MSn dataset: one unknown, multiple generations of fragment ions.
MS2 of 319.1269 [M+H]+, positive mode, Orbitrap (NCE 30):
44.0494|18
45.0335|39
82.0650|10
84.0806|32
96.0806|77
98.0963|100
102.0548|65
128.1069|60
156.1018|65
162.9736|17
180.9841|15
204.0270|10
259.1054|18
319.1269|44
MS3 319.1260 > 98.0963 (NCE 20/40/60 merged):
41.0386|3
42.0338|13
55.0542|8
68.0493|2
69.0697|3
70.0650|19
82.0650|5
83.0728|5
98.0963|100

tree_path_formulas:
C14H18F3N2O3+ -(C8H6F3NO3)-> C6H12N+
Question: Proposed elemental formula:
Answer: C14H17F3N2O3
Question: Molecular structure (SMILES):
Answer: COCC(=O)N1CCC(COc2cccc(C(F)(F)F)n2)C1
